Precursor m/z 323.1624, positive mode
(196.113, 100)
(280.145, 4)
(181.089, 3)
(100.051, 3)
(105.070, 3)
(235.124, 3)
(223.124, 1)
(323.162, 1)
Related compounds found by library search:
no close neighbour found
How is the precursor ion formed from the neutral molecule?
[M+H]+
So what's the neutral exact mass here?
322.1542
Proposed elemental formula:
C17H18N6O
Assigned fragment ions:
196.113 C14H14N+, 181.089 C13H11N+, 105.070 C8H9+
Determine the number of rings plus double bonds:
12
Functional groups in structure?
amide, benzene ring, pyridine
Which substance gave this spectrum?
N-[2-(4-methylphenyl)-1-(pyridin-2-yl)ethyl]-2-(1H-1,2,3,4-tetrazol-1-yl)acetamide
Propose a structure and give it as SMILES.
Cc1ccc(CC(NC(=O)Cn2cnnn2)c2ccccn2)cc1
MS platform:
Bruker timsTOF Pro 2
Collision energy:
20 eV
CCS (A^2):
171.5
